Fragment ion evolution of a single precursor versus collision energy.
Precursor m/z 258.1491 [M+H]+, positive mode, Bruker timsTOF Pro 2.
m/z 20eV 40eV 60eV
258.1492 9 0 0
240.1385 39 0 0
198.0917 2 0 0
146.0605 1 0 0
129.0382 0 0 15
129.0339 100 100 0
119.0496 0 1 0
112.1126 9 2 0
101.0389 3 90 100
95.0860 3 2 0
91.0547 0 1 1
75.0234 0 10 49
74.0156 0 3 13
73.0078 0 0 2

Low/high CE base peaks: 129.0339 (C9H5O+) / 101.0389 (C8H5+).
Major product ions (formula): 240.1385 C16H18NO+, 129.0339 C9H5O+, 101.0389 C8H5+, 75.0234 C6H3+, 74.0156 C6H2+. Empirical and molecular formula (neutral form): C16H19NO2. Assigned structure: C#Cc1ccc(C(=O)N2CCCC2C(O)CC)cc1.
